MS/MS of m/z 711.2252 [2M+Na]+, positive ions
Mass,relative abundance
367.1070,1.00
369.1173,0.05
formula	C18H17FN2O4
fragments	367.1070 C18H17FN2NaO4+
instrument	Bruker timsTOF Pro 2
collision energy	20/40/60 eV combined
ccs	250.5
